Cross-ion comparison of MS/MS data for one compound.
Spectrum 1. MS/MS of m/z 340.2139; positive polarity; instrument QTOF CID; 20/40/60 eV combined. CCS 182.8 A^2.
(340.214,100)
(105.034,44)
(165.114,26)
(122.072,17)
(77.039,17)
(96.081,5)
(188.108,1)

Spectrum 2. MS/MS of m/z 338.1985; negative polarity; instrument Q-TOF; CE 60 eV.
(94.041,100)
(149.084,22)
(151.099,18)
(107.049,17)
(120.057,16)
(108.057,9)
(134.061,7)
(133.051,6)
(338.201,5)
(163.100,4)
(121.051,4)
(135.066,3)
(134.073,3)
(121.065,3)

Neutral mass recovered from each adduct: 339.2066 from 340.2139 as [M+H]+; 339.2058 from 338.1985 as [M-H]-.
formula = C19H25N5O
fragments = from the [M+H]+ precursor, 165.114 C8H13N4+, 122.072 C6H8N3+, 105.034 C7H5O+, 96.081 C6H10N+, 77.039 C6H5+
smiles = O=C(c1ccccc1)N1CCC(CN2CCC(c3nnc[nH]3)CC2)C1
name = 1-[(1-benzoylpyrrolidin-3-yl)methyl]-4-(4H-1,2,4-triazol-3-yl)piperidine
